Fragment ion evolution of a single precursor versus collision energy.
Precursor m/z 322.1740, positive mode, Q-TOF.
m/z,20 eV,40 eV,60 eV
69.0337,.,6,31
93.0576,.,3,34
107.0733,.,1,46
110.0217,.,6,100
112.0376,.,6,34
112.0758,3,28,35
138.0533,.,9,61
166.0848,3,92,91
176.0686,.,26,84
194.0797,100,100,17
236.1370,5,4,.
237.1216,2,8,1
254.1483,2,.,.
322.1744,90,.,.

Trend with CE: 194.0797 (C8H11F3NO+) dominant early, 110.0217 (C3H3F3N+) dominant late.
Adduct	[M+H]+
Fragments	194.0797 C8H11F3NO+, 176.0686 C8H9F3N+, 166.0848 C7H11F3N+, 138.0533 C5H7F3N+, 112.0758 C6H10NO+, 112.0376 C3H5F3N+, 110.0217 C3H3F3N+, 107.0733 C7H9N+
Formula	C14H22F3N3O2
Smiles	O=C(NCCNC(=O)C1CCN(CC(F)(F)F)CC1)C1CC1
